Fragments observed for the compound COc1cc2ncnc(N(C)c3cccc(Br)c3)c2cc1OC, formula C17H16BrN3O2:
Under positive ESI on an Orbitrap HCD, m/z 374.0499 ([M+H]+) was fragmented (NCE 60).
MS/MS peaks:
Product m/z  Int.
204.0765     10
250.0977     11
278.0927     20
312.0135     11
328.0084     11
330.0240     36
344.0029     13
358.0189     100
